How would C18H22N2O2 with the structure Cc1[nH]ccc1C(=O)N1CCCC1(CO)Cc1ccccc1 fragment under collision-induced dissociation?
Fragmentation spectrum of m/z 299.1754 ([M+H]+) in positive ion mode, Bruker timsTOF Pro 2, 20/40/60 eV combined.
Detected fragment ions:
major: 108.045 [C6H6NO+] 192.139 [C12H18NO+] | moderate: 91.055 [C7H7+] 174.128 [C12H16N+] 299.176 [C18H23N2O2+] 80.050 [C5H6N+] | minor: 129.071 [C10H9+]
CCS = 168.4
